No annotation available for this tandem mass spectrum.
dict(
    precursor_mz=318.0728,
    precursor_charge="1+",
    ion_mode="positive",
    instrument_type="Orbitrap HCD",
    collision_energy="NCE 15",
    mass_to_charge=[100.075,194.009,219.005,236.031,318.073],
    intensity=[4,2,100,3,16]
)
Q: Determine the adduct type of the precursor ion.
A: [M+H]+
Q: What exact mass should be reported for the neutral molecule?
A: 317.0657
Q: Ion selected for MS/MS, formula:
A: C15H16N3OS2+
Q: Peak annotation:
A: 236.031 C10H10N3S2+; 219.005 C10H7N2S2+; 100.075 C5H10NO+
Q: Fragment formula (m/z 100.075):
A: C5H10NO+
Q: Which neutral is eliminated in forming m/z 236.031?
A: C5H6O
Q: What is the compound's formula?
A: C15H15N3OS2
Q: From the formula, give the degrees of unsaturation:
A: 10
Q: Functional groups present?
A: amide, benzene ring, thiazole
Q: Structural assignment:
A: c1(-c2csc(NC(=S)NC(=O)C3CCC3)n2)ccccc1
